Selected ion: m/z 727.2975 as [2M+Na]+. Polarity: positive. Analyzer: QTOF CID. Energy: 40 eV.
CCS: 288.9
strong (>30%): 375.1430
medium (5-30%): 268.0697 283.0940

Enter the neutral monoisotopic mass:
352.1535
So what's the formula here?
C19H20N4O3
Annotate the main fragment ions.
375.1430 C19H20N4NaO3+; 268.0697 C12H11N3NaO3+
Proposed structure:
CCOc1cc(C(=O)Nc2ccn(C)n2)ccc1OCc1ccncc1
